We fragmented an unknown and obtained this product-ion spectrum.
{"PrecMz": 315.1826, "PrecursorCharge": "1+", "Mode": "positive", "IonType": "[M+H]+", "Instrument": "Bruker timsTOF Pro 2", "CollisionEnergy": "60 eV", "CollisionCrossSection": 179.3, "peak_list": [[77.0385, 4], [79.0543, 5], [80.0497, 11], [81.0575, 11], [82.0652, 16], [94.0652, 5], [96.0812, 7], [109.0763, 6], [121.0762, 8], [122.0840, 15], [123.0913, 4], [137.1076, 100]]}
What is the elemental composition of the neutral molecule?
C17H22N4O2
Inferred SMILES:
c1(C)nn(C)c(C)c1C(C)C(=O)NC(C(N)=O)c1ccccc1
